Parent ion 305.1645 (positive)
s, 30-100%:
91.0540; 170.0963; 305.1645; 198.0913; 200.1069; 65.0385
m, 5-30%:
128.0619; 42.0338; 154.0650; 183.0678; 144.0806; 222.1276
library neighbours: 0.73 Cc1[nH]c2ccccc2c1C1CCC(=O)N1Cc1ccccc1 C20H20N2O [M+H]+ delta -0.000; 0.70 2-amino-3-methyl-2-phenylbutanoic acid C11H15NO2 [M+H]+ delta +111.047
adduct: [M+H]+
formula: C20H20N2O
diagnostic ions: 91.0540 = benzyl/tropylium
smiles: Cn1cc(C2CCC(=O)N2Cc2ccccc2)c2ccccc21
name: 1-benzyl-5-(1-methylindol-3-yl)pyrrolidin-2-one
instrument: Orbitrap ID-X, MSn scans merged into one pseudo-MS2
collision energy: stepped or merged NCE 20/30/40/60
